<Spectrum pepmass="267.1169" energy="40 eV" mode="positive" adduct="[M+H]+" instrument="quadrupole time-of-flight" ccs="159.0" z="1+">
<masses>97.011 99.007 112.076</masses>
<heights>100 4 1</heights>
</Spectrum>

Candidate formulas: C13H18N2O2S (+2.7 ppm), C10H17ClF2N4 (-5.1 ppm), C9H18N2O7 (-6.7 ppm), C10H16F2N2O4 (+6.8 ppm); 21 CHNOPSFCl formulas within 10 ppm. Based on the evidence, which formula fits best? C13H18N2O2S. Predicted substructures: amide, lactam, thiophene. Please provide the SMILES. CN1CCC(C(=O)N(C)Cc2ccsc2)CC1=O.
